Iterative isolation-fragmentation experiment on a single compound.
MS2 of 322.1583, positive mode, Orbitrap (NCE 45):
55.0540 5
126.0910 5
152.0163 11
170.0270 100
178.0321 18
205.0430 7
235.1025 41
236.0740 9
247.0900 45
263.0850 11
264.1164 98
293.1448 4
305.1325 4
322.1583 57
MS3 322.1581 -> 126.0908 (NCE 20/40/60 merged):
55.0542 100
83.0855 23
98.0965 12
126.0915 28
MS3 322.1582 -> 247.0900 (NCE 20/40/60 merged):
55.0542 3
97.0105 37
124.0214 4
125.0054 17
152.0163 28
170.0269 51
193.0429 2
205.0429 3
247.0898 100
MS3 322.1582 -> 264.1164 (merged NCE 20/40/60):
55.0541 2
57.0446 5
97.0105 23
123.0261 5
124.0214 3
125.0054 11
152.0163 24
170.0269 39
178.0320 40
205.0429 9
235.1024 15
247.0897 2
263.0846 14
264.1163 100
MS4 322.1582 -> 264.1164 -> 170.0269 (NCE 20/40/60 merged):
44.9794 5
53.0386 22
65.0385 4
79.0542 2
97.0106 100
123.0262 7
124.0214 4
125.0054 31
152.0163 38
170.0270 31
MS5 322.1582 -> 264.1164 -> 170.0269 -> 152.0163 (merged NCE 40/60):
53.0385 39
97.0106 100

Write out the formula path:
C16H24N3O2S+ -(C3H9NO)-> C13H15N2OS+
C16H24N3O2S+ -(C3H6O)-> C13H18N3OS+
Q: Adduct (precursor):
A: [M+H]+
Q: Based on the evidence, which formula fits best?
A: C16H23N3O2S
Q: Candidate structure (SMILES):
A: CCCCCc1nc2sc3c(c2c(=O)n1N)CC(C)(C)OC3
